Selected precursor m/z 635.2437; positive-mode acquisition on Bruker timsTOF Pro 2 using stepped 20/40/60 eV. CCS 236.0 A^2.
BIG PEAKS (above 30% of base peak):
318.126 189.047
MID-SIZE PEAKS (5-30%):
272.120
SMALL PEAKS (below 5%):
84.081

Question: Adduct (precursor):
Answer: [2M+H]+
Question: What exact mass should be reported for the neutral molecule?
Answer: 317.1176
Question: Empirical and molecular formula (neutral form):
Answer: C16H16FN3O3
Question: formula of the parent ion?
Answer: C32H33F2N6O6+
Question: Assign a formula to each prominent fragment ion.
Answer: 272.120 C15H15FN3O+; 84.081 C5H10N+
Question: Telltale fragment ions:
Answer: 84.081 = tetrahydropyridinium (piperidine type)
Question: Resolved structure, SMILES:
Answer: O=C(O)C1CCCCN1C(=O)c1ccc(-n2cccn2)c(F)c1
Question: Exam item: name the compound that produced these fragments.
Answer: (2R)-1-[3-fluoro-4-(1H-pyrazol-1-yl)benzoyl]piperidine-2-carboxylic acid
